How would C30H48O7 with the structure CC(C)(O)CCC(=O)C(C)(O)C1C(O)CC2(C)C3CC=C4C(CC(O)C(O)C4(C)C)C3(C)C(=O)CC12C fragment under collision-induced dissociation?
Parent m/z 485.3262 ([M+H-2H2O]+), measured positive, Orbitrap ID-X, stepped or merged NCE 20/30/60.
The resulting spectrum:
mzs = [69.069, 91.054, 95.085, 105.069, 107.085, 113.096, 123.080, 133.101, 135.080, 149.096, 151.111, 243.174, 317.211, 335.222, 449.304, 467.315]
intensities = [0.446, 0.321, 0.493, 0.245, 0.311, 0.772, 0.387, 0.535, 0.277, 0.363, 0.299, 0.290, 0.406, 1.000, 0.513, 0.521]
ion = ["C5H9+", "C7H7+", "C7H11+", "C8H9+", "C8H11+", "C7H13O+", "C8H11O+", "C10H13+", "C9H11O+", "C10H13O+", "C10H15O+", "C17H23O+", "C20H29O3+", "C20H31O4+", "C30H41O3+", "C30H43O4+"]
